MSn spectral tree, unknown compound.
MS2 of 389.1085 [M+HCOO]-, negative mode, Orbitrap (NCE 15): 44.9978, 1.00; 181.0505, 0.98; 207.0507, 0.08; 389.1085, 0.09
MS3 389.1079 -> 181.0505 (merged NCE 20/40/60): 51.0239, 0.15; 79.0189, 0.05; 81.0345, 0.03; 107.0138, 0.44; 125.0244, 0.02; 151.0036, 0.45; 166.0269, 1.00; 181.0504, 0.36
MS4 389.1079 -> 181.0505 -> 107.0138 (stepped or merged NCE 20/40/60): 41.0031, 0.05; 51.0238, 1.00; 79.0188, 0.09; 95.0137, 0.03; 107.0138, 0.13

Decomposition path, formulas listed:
C16H21O11- -(C7H12O7)-> C9H9O4- -(C3H6O2)-> C6H3O2-
Q: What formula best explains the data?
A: C15H20O9
Q: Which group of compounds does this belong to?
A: Phenylpropanoids and polyketides / Tannins
Q: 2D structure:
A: COC(=O)c1ccc(OC2OC(CO)C(O)C(O)C2O)c(OC)c1
Q: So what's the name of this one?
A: Methyl vanillate glucoside
